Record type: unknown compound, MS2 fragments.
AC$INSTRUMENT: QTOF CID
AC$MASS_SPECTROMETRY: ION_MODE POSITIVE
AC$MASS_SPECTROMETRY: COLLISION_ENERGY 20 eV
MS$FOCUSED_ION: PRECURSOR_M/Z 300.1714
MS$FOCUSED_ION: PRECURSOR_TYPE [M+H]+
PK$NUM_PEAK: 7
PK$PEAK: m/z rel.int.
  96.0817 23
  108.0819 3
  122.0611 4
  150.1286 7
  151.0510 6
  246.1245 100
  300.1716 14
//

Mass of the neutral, [M+H]+ basis: 300.1714 - 1.0073 = 299.1641 Da
Elemental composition C17H21N3O2 (+2.5 ppm, RDBE 9), picked from 22 formulas within 10 ppm.
Interpretation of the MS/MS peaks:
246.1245 C13H16N3O2+, loss of C4H6
151.0510 C7H7N2O2+, loss of C10H15N
122.0611 C7H8NO+, loss of C10H14N2O
108.0819 C7H10N+, loss of C10H12N2O2
96.0817 C6H10N+, loss of C11H12N2O2
Bond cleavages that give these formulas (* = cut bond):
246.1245 *Oc1cc(CNC(=O)c2c(C)ccn2C)ccn1
151.0510 *Oc1cc(CNC(*)=O)ccn1
122.0611 *C(=O)c1c(C)ccn1C
96.0817 *c1c(C)ccn1C
Taken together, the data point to N-{[2-(cyclopropylmethoxy)pyridin-4-yl]methyl}-1,3-dimethyl-1H-pyrrole-2-carboxamide (C17H21N3O2; n1ccc(CNC(=O)c2c(C)ccn2C)cc1OCC1CC1).
